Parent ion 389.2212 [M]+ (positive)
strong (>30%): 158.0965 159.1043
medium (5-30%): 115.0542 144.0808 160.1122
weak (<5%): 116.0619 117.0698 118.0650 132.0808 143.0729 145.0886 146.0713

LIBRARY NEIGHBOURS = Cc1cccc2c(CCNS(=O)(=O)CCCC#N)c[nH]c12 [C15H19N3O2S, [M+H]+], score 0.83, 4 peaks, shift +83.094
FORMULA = C23H27N5O
SMILES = n1nc2ccccn2c1C1CCCN(C(=O)C2(c3ccc(N(C)C)cc3)CC2)C1
INSTRUMENT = Orbitrap ID-X
COLLISION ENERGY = NCE 60%
